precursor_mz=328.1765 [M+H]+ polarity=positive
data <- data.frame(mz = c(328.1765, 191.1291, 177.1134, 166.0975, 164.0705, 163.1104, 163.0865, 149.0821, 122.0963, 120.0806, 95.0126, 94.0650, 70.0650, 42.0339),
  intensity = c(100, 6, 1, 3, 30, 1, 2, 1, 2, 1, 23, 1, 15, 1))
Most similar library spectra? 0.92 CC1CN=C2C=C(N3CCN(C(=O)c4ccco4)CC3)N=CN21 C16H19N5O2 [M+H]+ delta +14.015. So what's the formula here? C17H21N5O2. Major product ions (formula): 191.1291 C10H15N4+; 164.0705 C9H10NO2+; 95.0126 C5H3O2+; 70.0650 C4H8N+. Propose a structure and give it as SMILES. O=C(c1ccco1)N1CCN(c2cnnc(N3CCCC3)c2)CC1. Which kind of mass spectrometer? Orbitrap ID-X. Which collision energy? NCE 20/60 merged.
